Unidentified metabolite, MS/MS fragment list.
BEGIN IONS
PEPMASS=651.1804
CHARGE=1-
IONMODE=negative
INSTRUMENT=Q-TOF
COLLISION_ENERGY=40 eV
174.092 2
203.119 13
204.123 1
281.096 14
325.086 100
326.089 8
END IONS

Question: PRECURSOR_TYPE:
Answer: [2M-H]-
Question: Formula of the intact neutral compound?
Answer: C14H18N2O5S
Question: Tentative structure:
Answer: CS(=O)(=O)N1CCC(NC(=O)c2ccc(C(=O)O)cc2)CC1
Question: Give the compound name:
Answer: 4-[(1-methanesulfonylpiperidin-4-yl)carbamoyl]benzoic acid
